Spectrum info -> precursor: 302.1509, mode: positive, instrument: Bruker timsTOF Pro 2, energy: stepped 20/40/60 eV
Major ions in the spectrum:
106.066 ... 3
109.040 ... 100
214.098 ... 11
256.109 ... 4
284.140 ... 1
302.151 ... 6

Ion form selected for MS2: [M+H]+
Neutral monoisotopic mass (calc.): 301.1426
Formula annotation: C16H19N3O3
Formula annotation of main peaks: 256.109 C14H14N3O2+; 214.098 C12H12N3O+; 109.040 C5H5N2O+
Rings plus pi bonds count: 9
Output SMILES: CCOC(=O)CCc1ccc(NC(=O)c2cc(C)n[nH]2)cc1
Identify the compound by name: ethyl 3-[4-(3-methyl-1H-pyrazole-5-amido)phenyl]propanoate
